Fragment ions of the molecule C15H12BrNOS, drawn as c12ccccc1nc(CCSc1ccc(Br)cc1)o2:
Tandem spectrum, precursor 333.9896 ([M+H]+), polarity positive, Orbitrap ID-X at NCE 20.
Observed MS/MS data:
mass=333.9892, height=1000 / mass=146.0597, height=263 / mass=178.0319, height=62 / mass=200.9367, height=51
